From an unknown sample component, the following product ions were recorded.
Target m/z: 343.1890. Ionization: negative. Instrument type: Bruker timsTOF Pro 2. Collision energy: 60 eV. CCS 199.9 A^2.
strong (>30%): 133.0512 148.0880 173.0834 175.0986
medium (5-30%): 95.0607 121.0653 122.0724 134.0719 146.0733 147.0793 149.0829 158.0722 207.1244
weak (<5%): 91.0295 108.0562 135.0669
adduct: [M-H]-
precursor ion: C17H23N6O2-
formula: C17H24N6O2
groups: amide, methoxy, pyrrolidine, pyrazole
smiles: COC1CC(c2nc(C3CC3)n[nH]2)N(C(=O)Cn2nc(C)cc2C)C1
